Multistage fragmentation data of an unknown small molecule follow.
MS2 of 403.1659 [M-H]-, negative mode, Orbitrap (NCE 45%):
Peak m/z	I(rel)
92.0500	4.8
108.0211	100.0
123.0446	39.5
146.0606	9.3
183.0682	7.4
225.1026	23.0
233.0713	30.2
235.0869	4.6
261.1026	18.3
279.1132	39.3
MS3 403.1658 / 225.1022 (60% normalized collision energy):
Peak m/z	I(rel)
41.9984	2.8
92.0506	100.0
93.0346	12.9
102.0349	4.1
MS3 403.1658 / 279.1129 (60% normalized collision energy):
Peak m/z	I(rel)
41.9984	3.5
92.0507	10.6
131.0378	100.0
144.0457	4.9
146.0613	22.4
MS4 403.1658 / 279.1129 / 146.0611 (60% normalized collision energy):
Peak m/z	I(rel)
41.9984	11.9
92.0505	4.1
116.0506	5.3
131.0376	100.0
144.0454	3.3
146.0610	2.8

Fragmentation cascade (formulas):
C24H23N2O4-, minus C10H10O3 gives C14H13N2O-
C24H23N2O4-, minus C7H8O2 gives C17H15N2O2-, minus C8H7NO gives C9H8NO-
What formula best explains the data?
C24H24N2O4
Structural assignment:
COc1ccc(OC(C)C(=O)Nc2ccccc2C(=O)NCc2ccccc2)cc1
